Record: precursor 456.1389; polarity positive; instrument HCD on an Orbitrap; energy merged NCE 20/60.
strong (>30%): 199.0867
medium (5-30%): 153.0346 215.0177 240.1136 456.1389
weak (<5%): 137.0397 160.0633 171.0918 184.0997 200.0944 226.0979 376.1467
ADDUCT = [M+H]+
FORMULA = C23H22FN3O4S
SMILES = Cc1c(C(=O)N2CCOc3ccc(-c4ccc(N)nc4)cc3C2)ccc(S(C)(=O)=O)c1F
